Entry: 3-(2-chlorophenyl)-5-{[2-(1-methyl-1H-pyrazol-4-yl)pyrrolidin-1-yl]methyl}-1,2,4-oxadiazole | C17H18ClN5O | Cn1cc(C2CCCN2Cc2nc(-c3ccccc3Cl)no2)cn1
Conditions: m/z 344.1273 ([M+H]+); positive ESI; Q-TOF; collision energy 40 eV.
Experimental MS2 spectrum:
95.0606 100
135.0923 72
164.1190 22
94.0653 6
153.0220 6
133.0766 5
108.0810 3
82.0654 3
CCS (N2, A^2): 180.5
